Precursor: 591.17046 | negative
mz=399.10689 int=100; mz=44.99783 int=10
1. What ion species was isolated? [M+HCOO]-
2. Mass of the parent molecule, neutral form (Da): 546.1737
3. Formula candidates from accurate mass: C27H30O12 (-2.7 ppm), C23H41Cl2O6PS (-2.9 ppm), C14H35Cl2F2N10O2PS (-4.6 ppm); 306 CHNOPSFCl formulas within 5 ppm
4. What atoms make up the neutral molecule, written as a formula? C27H30O12
5. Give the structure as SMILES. CC1OC(Oc2ccc(-c3coc4cc(OC5OC(C)C(O)C(O)C5O)ccc4c3=O)cc2)C(O)C(O)C1O
6. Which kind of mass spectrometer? Orbitrap ID-X
7. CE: NCE 20%
